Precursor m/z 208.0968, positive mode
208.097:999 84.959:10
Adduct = [M+H]+
Candidate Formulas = C11H13NO3 (-0.1 ppm), C9H15F2NS (+0.9 ppm), C6H14ClN5O (+4.0 ppm), C5H14N5O2P (+4.9 ppm)
Formula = C11H13NO3
Precursor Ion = C11H14NO3+
Instrument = Orbitrap ID-X
Collision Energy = 20% (normalized)
